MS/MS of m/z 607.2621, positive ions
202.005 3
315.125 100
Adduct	[2M+Na]+
Formula	C14H20N4OS
Smiles	O=C(NCc1cn2ccsc2n1)N1CCCCCCC1
Instrument	Bruker timsTOF Pro 2
Collision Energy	40 eV
Ccs	239.1
